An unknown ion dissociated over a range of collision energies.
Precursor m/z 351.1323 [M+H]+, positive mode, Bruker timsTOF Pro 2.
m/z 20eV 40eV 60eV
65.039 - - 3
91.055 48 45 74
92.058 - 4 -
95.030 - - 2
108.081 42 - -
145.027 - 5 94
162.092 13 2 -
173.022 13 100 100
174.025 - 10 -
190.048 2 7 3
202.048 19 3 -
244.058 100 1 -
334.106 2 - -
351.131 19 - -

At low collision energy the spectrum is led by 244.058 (C11H9F3NO2+); at high energy, 173.022 (C8H4F3O+) takes over.
What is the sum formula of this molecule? C18H17F3N2O2. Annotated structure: c1ccccc1CNC(=O)CCNC(=O)c1cccc(C(F)(F)F)c1. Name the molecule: N-benzyl-3-{[3-(trifluoromethyl)phenyl]formamido}propanamide.
